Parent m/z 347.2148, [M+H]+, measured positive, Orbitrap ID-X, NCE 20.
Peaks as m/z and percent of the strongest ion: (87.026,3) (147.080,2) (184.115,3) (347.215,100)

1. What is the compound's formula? C20H30N2OS
2. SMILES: CCCc1ccc(C(=O)NCC2CCN(C3CCSC3)CC2)cc1
